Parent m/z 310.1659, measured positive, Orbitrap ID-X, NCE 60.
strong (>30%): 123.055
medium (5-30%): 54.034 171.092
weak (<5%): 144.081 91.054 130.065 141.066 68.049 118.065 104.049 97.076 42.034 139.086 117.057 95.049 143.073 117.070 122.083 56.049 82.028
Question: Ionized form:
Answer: [M+H]+
Question: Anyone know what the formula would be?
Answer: C17H19N5O
Question: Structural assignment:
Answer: Cc1cc(C(=O)NCCc2ccn(-c3ccccc3)n2)n(C)n1
